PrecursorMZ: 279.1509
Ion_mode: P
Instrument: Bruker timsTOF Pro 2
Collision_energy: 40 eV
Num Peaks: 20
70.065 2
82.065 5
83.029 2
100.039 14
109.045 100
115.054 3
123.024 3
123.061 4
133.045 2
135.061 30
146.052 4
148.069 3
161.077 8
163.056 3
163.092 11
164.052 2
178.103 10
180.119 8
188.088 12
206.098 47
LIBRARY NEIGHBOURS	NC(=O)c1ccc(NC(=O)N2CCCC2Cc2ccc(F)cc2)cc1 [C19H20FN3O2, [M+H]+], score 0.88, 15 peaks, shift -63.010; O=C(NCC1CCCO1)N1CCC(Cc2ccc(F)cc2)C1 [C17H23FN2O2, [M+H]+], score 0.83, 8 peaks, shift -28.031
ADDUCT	[M+H]+
NEUTRAL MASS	278.1431
FORMULA	C15H19FN2O2
DIAGNOSTIC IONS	109.045 = fluorobenzyl
SMILES	CNC(=O)CC(=O)N1CCCC1Cc1ccc(F)cc1
